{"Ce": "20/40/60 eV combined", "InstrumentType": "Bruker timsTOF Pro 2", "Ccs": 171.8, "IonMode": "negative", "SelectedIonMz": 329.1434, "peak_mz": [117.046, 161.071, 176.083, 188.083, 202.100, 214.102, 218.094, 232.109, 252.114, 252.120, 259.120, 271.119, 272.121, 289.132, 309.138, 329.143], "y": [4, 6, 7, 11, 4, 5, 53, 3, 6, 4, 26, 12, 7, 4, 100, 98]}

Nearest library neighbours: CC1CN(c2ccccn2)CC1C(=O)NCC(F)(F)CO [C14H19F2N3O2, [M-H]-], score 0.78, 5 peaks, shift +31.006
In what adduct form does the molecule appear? [M-H]-
Neutral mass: 330.1503
Neutral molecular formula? C14H20F2N4O3
Structural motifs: amide, lactam, alcohol, imidazole
Give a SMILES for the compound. CN1C(=O)CCC(C(=O)NCC(F)(F)CO)C1c1nccn1C
